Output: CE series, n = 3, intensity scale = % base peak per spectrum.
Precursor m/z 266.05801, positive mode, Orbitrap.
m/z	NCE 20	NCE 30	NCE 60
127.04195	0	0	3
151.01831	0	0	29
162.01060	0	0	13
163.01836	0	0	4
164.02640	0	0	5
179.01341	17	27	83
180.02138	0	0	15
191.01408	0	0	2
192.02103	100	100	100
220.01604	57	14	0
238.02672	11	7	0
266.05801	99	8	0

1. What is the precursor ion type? [M+H]+
2. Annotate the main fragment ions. 238.02672 C11H9ClNO3+, 220.01604 C11H7ClNO2+, 192.02103 C10H7ClNO+, 180.02138 C9H7ClNO+, 162.01060 C9H5ClN+
3. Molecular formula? C13H12ClNO3
4. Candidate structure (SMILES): CCOC(=O)COc1ccc(Cl)c2cccnc12
